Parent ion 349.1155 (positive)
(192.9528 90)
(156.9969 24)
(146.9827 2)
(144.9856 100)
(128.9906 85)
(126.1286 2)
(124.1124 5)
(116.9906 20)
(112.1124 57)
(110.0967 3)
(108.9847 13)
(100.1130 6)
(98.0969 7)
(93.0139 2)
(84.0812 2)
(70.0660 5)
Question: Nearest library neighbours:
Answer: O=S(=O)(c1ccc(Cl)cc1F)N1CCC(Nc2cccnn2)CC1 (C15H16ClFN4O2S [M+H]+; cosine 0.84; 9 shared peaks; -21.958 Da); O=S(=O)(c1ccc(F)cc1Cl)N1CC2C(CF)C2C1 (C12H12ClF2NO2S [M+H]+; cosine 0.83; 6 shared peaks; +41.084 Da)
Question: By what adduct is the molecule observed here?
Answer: [M+H]+
Question: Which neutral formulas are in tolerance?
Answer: C16H26ClO2PS (+0.7 ppm), C16H20N4OS2 (+1.1 ppm), C15H22ClFN2O2S (+2.2 ppm), C14H17N6O3P (-5.0 ppm), C10H17ClN8O4 (+6.0 ppm); 97 CHNOPSFCl formulas within 10 ppm
Question: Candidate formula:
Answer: C15H22ClFN2O2S
Question: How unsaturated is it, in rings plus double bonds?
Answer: 5
Question: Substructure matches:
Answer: tertiary amine, sulfonamide, benzene ring, piperidine, aryl fluoride, aryl chloride
Question: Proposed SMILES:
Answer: CC1CCN(CCCNS(=O)(=O)c2ccc(Cl)cc2F)CC1
Question: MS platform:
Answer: Bruker timsTOF Pro 2
Question: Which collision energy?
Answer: 60 eV
Question: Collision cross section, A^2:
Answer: 175.3
